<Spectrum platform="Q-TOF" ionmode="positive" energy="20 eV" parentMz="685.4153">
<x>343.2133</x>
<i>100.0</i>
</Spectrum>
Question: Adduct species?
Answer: [2M+H]+
Question: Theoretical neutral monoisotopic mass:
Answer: 342.2056
Question: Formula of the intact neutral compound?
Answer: C19H26N4O2
Question: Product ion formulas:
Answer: 343.2133 C19H27N4O2+
